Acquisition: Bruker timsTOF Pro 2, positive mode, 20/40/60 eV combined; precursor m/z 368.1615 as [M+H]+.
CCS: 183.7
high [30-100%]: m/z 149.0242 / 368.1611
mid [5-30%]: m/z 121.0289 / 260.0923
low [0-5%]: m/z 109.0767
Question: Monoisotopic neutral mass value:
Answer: 367.1532
Question: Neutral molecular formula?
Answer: C20H21N3O4
Question: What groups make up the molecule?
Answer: amide, benzene ring, pyridine, piperidine
Question: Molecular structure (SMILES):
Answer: Cc1ccnc(NC(=O)C2CCN(C(=O)c3ccc4c(c3)OCO4)CC2)c1
Question: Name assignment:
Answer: 1-(1,3-dioxaindane-5-carbonyl)-N-(4-methylpyridin-2-yl)piperidine-4-carboxamide
